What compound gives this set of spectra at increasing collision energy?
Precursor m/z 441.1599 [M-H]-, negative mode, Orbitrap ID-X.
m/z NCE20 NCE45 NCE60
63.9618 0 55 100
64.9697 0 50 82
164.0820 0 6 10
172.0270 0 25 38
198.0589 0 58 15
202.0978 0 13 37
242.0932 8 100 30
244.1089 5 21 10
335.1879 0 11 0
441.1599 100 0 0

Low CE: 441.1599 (C22H25N4O4S-) most intense. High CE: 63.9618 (O2S-) most intense.
{"fragments": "244.1089 C13H14N3O2-, 242.0932 C13H12N3O2-, 202.0978 C11H12N3O-, 198.0589 C9H12NO2S-, 164.0820 C8H10N3O-, 64.9697 HO2S-, 63.9618 O2S-", "formula": "C22H26N4O4S", "name": "2-METHYL-N-(3-PHENYLPROPYL)-5-[4-(PYRROLIDINE-1-CARBONYL)-1H-PYRAZOL-5-YL]FURAN-3-SULFONAMIDE", "smiles": "c1n[nH]c(-c2cc(S(=O)(=O)NCCCc3ccccc3)c(C)o2)c1C(=O)N1CCCC1"}
